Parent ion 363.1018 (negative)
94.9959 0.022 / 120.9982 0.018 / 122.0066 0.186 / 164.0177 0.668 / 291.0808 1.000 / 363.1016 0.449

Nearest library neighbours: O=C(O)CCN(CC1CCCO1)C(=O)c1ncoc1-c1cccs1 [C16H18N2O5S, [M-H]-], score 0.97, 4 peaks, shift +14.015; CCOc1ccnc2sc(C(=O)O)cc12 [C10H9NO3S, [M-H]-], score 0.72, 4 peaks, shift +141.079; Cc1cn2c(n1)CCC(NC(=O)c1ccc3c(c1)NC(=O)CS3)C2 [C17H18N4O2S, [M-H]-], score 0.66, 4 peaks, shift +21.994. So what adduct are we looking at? [M-H]-. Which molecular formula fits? C17H20N2O5S. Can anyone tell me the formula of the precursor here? C17H19N2O5S-. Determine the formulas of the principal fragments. 291.0808 C14H15N2O3S-; 164.0177 C8H6NOS-; 122.0066 C6H4NS-. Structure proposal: O=C(O)CCN(C(=O)c1ccc2c(c1)NC(=O)CS2)C1CCOCC1. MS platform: Bruker timsTOF Pro 2. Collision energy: 20/40/60 eV combined. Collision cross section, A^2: 270.8.
